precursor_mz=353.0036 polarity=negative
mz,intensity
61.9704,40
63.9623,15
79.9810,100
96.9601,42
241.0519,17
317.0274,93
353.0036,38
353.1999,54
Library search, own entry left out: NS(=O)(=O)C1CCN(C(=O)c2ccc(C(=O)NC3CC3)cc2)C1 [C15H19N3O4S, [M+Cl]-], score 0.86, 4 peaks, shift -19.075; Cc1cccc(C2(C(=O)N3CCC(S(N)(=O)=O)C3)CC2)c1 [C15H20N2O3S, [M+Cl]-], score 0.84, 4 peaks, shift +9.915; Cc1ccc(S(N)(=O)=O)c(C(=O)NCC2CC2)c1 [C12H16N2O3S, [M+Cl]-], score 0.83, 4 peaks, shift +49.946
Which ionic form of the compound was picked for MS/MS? [M+Cl]-
Which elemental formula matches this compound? C11H12ClFN4O2S
Major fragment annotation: 317.0274 C11H11ClFN4O2S-; 79.9810 H2NO2S-; 63.9623 O2S-; 61.9704 NOS-
Which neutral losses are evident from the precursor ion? ClH (hydrogen chloride) to 317.0274
Structure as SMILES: NS(=O)(=O)CCc1cn(Cc2ccc(F)c(Cl)c2)nn1
Which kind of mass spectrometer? Orbitrap ID-X, MSn scans merged into one pseudo-MS2
Which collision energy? merged NCE 15/20/40/60
